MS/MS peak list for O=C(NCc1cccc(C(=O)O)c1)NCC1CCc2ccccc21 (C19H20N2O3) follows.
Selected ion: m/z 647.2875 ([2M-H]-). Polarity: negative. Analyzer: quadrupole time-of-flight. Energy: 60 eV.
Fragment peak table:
strong (>30%): 149.0721 323.1413
medium (5-30%): 104.0508 115.0549 132.0452 150.0557 161.0720 176.0354 193.0624
weak (<5%): 106.0662 172.0768
